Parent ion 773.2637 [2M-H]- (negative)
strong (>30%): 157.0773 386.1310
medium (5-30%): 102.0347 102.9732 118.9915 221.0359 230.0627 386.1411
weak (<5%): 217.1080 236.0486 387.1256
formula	C18H21N5O3S
precursor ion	C36H41N10O6S2-
fragments	157.0773 C10H9N2-; 102.9732 C2HNO2S-; 102.0347 C7H4N-
smiles	Cn1cc(C2OCCC2NS(=O)(=O)c2cnn(Cc3ccccc3)c2)cn1
instrument	Bruker timsTOF Pro 2
collision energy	60 eV
ccs	259.2
